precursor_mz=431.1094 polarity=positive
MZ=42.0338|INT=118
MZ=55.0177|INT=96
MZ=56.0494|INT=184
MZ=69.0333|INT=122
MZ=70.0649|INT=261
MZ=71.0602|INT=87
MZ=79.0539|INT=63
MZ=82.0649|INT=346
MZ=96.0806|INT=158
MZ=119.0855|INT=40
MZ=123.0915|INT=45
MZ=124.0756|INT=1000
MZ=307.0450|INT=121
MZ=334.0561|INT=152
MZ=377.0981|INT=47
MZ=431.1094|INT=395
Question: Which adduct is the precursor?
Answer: [M+H]+
Question: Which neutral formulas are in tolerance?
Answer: C13H18N8O7S (+0.5 ppm), C21H17ClF2N4O2 (+3.1 ppm), C20H17F2N4O3P (+3.5 ppm), C22H23O5PS (+4.1 ppm); 146 CHNOPSFCl formulas within 5 ppm
Question: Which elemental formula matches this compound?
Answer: C21H17ClF2N4O2
Question: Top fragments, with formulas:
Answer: 124.0756 C7H10NO+, 96.0806 C6H10N+, 82.0649 C5H8N+, 70.0649 C4H8N+, 56.0494 C3H6N+
Question: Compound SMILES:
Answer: C=CC(=O)N1CCN(c2ncnc3c(F)c(-c4c(O)cccc4F)c(Cl)cc23)CC1
Question: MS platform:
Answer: Orbitrap ID-X
Question: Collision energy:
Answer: NCE 20/45/60 merged
